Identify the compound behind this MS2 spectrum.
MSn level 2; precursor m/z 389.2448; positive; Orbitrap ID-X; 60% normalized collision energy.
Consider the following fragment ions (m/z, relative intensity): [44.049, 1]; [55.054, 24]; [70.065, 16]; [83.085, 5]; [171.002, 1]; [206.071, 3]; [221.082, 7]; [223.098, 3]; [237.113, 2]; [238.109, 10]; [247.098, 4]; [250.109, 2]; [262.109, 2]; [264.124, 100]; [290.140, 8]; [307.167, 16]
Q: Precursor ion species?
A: [M+H]+
Q: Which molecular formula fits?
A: C23H28N6
Q: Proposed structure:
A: N1CCN(c2nc(-c3ccnc(NC4CCCCC4)c3)cc3cnccc23)CC1
